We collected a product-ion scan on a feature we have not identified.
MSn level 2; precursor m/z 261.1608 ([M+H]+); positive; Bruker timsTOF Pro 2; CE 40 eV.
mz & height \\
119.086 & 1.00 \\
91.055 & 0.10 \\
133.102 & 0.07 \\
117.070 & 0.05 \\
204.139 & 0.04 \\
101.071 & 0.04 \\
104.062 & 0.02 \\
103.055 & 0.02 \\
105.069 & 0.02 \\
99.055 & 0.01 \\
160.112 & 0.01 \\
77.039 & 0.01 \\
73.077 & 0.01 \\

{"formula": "C15H20N2O2", "smiles": "Cc1ccc(CCC(=O)N2CCNC(=O)C2)c(C)c1"}
